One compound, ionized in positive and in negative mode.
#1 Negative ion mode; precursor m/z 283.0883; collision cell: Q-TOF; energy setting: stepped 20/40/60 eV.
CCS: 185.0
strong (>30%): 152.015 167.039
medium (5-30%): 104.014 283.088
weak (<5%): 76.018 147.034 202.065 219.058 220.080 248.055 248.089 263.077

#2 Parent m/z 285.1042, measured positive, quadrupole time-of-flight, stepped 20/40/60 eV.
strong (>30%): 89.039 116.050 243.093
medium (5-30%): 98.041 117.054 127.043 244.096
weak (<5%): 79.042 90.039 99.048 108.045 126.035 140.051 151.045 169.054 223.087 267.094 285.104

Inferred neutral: 284.0956 from 283.0883 as [M-H]-; 284.0969 from 285.1042 as [M+H]+
FORMULA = C16H13FN2O2
FRAGMENTS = from the [M-H]- precursor, 167.039 C8H6FNO2-, 152.015 C7H3FNO2-, 104.014 C6H2NO-
SMILES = CC(=O)Nc1ccc(OCc2cccc(C#N)c2)c(F)c1
